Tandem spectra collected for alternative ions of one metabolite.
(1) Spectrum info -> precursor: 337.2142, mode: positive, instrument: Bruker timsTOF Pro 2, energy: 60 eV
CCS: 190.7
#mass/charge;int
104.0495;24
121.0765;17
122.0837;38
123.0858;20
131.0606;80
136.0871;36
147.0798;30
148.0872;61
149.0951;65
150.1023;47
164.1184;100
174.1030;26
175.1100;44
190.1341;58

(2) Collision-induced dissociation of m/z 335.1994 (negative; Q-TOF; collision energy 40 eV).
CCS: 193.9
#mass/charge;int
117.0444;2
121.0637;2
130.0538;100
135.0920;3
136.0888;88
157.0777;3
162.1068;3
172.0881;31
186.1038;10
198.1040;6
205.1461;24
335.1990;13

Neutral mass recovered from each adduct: 336.2069 from 337.2142 as [M+H]+, 336.2067 from 335.1994 as [M-H]-.
Formula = C19H24N6
Fragments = from the [M+H]+ precursor, 190.1341 C11H16N3+; 164.1184 C9H14N3+; 149.0951 C8H11N3+; 148.0872 C8H10N3+; 131.0606 C8H7N2+
Smiles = CC(C)c1cc(N2CCN(Cc3nc4ccccc4[nH]3)CC2)ncn1
